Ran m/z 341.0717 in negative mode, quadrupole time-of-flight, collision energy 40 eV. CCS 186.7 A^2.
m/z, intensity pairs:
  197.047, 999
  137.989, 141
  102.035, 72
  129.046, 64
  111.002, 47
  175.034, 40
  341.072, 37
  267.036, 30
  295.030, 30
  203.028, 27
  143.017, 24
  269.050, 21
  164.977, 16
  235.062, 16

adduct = [M-H]-
precursor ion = C16H13N4O3S-
fragments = 267.036 C13H7N4OS-; 137.989 C5H2N2OS-; 129.046 C8H5N2-; 111.002 C4H3N2S-
formula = C16H14N4O3S
smiles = CCOC(=O)Cc1csc(NC(=O)c2cnc3ccccc3n2)n1
